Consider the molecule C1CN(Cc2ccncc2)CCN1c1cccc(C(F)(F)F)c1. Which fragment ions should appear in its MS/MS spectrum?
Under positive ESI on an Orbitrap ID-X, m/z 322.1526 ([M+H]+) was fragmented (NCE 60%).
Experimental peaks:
strong (>30%): 188.068
medium (5-30%): 80.049 92.049
weak (<5%): 70.065 172.037 200.068 106.065
